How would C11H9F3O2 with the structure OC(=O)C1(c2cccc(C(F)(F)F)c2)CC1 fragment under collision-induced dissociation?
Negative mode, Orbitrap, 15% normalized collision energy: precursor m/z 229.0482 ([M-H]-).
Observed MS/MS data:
41.003(64) C2HO-,
145.026(76) C7H4F3-,
171.042(38) C9H6F3-,
185.058(1000) C10H8F3-,
187.037(344) C9H6F3O-,
229.047(276) C11H8F3O2-
